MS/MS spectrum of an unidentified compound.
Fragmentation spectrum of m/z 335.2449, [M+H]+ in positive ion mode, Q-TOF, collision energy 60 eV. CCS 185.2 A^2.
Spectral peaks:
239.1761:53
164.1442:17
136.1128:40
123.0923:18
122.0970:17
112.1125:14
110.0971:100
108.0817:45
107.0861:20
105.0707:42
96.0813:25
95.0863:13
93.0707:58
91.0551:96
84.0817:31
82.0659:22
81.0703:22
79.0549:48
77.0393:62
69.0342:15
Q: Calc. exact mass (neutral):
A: 334.2369
Q: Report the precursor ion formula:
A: C18H31N4O2+
Q: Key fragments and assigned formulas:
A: 239.1761 C13H23N2O2+; 110.0971 C7H12N+; 93.0707 C7H9+; 91.0551 C7H7+; 77.0393 C6H5+
Q: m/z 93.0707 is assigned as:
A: C7H9+
Q: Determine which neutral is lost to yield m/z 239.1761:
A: C5H8N2
Q: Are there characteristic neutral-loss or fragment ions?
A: 84.0817 = tetrahydropyridinium (piperidine type)
Q: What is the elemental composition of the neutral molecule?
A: C18H30N4O2
Q: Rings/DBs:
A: 6
Q: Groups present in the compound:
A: amide; tertiary amine; piperidine; pyrazole
Q: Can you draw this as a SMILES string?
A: Cc1cc(C)n(CCN2CCC(CC3OCCC3C(N)=O)CC2)n1
